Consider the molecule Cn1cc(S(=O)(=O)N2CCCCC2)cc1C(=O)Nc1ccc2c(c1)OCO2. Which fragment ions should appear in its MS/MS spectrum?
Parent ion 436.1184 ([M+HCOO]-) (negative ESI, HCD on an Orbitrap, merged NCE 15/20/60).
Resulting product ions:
high, 30-100%: m/z 227.0860 [C10H15N2O2S-] 390.1127 [C18H20N3O5S-]
mid, 5-30%: m/z 63.9619 [O2S-] 64.9697 [HO2S-] 134.0244 [C7H4NO2-] 141.9965 [C5H4NO2S-] 143.0043 [C5H5NO2S-] 144.0122 [C5H6NO2S-] 148.0435 [C5H10NO2S-]
low, 0-5%: m/z 81.0215 94.0294 [C5H4NO-] 132.0088 [C7H2NO2-] 271.0763 361.1115
